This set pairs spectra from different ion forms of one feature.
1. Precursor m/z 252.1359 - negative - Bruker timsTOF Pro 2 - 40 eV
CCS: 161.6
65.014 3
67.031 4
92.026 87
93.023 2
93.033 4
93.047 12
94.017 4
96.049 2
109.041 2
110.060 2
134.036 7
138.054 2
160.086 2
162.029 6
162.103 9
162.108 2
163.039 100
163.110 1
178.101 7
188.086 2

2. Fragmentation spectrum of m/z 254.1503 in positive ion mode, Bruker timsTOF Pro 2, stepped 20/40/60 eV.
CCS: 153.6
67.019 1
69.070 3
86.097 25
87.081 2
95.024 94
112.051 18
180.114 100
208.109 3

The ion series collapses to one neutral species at 253.1432 from 252.1359 as [M-H]-; 253.1430 from 254.1503 as [M+H]+.
FORMULA: C12H19N3O3
FRAGMENTS: from the [M+H]+ precursor, 180.114 C9H14N3O+; 112.051 C4H6N3O+; 95.024 C4H3N2O+; 86.097 C5H12N+
SMILES: CCOC(=O)C(C)(NC(=O)c1cc[nH]n1)C(C)C
